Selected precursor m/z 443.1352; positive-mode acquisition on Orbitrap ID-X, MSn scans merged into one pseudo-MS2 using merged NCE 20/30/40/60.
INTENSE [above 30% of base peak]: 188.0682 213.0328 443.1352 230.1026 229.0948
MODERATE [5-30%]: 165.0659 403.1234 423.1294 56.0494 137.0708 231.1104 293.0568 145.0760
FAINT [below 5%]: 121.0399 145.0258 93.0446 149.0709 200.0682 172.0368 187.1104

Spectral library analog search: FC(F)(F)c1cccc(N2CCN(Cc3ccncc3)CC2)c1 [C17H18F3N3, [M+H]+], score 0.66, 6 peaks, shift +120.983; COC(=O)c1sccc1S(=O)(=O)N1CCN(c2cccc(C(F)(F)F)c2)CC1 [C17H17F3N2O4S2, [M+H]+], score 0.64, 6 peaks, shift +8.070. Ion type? [M+H]+. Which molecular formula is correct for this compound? C19H21F3N4O3S. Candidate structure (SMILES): c1(N2CCN(S(=O)(=O)c3cc4n(c3)CCCNC4=O)CC2)cccc(C(F)(F)F)c1. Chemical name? 8-({4-[3-(TRIFLUOROMETHYL)PHENYL]PIPERAZIN-1-YL}SULFONYL)-1H,2H,3H,4H,5H-PYRROLO[1,2-A][1,4]DIAZEPIN-1-ONE.
